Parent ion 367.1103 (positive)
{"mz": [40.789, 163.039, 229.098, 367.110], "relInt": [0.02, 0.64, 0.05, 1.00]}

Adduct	[M+H]+
Candidate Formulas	C16H22F3O2PS (0.0 ppm), C20H18N2O3S (-2.2 ppm), C20H15F5O (-3.5 ppm); 67 CHNOPSFCl formulas within 5 ppm
Formula	C20H18N2O3S
Rdbe	13
Smiles	c12cc(C(=O)Nc3nc(-c4ccc(C)cc4C)cs3)ccc1OCCO2
Instrument	Orbitrap ID-X
Collision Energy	NCE 20
